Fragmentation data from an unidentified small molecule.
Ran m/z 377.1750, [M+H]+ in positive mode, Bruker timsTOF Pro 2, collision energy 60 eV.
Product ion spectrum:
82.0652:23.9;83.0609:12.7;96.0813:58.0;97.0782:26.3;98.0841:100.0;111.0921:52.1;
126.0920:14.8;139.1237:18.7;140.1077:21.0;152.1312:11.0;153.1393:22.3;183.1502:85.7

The [M+H]+ assignment implies a neutral mass of 377.1750 - 1.0073 = 376.1677 Da.
Taking C19H25ClN4O2 from the 92 candidates at 10 ppm (+3.0 ppm error, RDBE 9).
Consistent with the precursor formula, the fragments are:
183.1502 C10H19N2O+, loss of C9H7ClN2O
153.1393 C9H17N2+, loss of C10H9ClN2O2
111.0921 C6H11N2+, loss of C13H15ClN2O2
98.0841 C5H10N2+, loss of C14H16ClN2O2
97.0782 C5H9N2+, loss of C14H17ClN2O2
96.0813 C6H10N+, loss of C13H16ClN3O2
82.0652 C5H8N+, loss of C14H18ClN3O2
These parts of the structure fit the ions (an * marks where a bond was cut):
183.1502 *CN1CCN(C2CCOCC2)CC1
111.0921 *CCN1CCN(*)CC1
98.0841 *CN1CCN(*)CC1
97.0782 *CN1CCN(*)CC1
Pretty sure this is Clc1cccc(-c2noc(CCN3CCN(C4CCOCC4)CC3)n2)c1 - formula checks out as C19H25ClN4O2.
